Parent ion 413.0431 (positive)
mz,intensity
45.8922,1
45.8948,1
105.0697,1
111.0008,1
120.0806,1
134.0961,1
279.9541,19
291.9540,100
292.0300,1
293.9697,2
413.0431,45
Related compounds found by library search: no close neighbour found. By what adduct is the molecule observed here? [M+H]+. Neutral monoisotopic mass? 412.0357. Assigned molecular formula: C19H17BrN4S. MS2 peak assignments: 291.9540 C11H7BrN3S+; 279.9541 C10H7BrN3S+. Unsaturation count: 13. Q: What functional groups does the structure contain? secondary amine; benzene ring; thiazole; aryl bromide. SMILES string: c12nnc(-c3ccc(Br)cc3)n1cc(CNCCc1ccccc1)s2. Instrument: Orbitrap ID-X. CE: 20% (normalized).
